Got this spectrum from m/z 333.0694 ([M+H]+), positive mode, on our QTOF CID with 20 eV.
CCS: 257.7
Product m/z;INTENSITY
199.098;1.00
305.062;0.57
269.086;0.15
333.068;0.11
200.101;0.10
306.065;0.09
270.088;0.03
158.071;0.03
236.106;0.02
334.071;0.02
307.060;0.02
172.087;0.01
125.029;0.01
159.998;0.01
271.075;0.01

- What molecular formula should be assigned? C14H13ClN6S
- Fragment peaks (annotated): 199.098 C11H11N4+
- Best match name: 5-chloro-4-({3-phenyl-5H,6H,7H,8H-[1,2,4]triazolo[4,3-a]pyrazin-7-yl}methyl)-1,2,3-thiadiazole
- Which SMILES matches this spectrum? c1(-c2ccccc2)nnc2n1CCN(Cc1nnsc1Cl)C2
